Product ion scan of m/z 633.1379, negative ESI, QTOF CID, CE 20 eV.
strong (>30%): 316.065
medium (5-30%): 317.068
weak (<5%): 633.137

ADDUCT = [2M-H]-
NEUTRAL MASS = 317.0722
FORMULA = C16H15NO4S
FRAGMENTS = 316.065 C16H14NO4S-
GROUPS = carboxylic acid; amide; benzene ring; thiophene
SMILES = O=C(O)COc1cccc(NC(=O)C2CC2c2ccsc2)c1
NAME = rac-2-{3-[(1R,2R)-2-(thiophen-3-yl)cyclopropaneamido]phenoxy}acetic acid
